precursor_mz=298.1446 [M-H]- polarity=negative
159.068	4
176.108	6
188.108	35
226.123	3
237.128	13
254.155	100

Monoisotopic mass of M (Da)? 299.1521. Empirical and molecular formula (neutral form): C18H21NO3. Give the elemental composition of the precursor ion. C18H20NO3-. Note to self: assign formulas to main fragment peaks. 254.155 C17H20NO-, 237.128 C17H17O-, 188.108 C12H14NO-, 176.108 C11H14NO-, 159.068 C10H9NO-. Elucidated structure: CCC(NC(=O)C1CC2C=CC1C2)(C(=O)O)c1ccccc1. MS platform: Bruker timsTOF Pro 2. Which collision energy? 20/40/60 eV combined. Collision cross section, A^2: 249.5.
